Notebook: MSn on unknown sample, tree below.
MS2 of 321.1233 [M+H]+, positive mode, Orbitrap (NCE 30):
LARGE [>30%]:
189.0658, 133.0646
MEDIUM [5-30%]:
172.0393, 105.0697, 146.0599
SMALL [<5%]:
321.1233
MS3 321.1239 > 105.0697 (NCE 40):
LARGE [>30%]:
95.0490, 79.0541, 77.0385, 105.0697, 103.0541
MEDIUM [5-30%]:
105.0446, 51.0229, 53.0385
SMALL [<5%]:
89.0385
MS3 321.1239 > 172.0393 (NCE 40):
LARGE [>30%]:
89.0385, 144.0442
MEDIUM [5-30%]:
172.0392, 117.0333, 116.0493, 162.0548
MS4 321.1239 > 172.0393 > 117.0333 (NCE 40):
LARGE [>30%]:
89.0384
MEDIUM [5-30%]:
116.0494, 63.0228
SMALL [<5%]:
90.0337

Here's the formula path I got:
C19H17N2O3+ -(C11H8N2O3)-> C8H9+
C19H17N2O3+ -(C9H11NO)-> C10H6NO2+ -(C2HNO)-> C8H5O+
formula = C19H16N2O3
smiles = CC1Oc2ccccc2C1NC(=O)c1c[nH]c(=O)c2ccccc12
